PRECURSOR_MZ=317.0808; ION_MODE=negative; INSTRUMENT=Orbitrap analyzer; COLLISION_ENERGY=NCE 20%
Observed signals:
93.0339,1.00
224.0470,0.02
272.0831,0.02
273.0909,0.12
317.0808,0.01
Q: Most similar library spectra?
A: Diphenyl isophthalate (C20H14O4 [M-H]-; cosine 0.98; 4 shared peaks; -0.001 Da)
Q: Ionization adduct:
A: [M-H]-
Q: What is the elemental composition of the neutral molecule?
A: C20H14O4
Q: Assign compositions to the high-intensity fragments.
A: 273.0909 C19H13O2-, 93.0339 C6H5O-
Q: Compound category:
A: Benzofuranones
Q: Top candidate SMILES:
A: O=C1OC(c2ccc(O)cc2)(c2ccc(O)cc2)c2ccccc21
Q: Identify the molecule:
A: phenolphthalein
